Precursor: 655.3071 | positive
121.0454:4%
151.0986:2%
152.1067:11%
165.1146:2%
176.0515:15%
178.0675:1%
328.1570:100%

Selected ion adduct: [2M+H]+
Anyone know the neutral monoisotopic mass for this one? 327.1495
What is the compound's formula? C17H18FN5O
What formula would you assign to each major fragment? 328.1570 C17H19FN5O+
Rings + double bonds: 11
What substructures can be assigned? tertiary amine; benzene ring; aryl fluoride
Give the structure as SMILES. CCc1nnc2n1CCN(Cc1ncc(-c3ccc(F)cc3)o1)C2
Which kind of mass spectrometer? Bruker timsTOF Pro 2
Collision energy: 20/40/60 eV combined
CCS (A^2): 242.5
